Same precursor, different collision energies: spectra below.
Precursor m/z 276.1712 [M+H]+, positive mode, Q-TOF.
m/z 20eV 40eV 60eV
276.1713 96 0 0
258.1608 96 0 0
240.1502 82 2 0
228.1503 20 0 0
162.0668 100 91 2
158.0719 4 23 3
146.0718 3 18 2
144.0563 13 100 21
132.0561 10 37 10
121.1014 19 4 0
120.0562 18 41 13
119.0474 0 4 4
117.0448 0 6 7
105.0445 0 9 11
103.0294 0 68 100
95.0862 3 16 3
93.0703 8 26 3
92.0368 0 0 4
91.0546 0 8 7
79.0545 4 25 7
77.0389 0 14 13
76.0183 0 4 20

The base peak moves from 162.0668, C8H8N3O+, at the lowest energy to 103.0294, C6H3N2+, at the highest.
{"formula": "C15H21N3O2", "name": "6-[(1-cyclohexyl-1,3-dihydroxypropan-2-yl)amino]pyridine-3-carbonitrile", "smiles": "N#Cc1ccc(NC(CO)C(O)C2CCCCC2)nc1"}
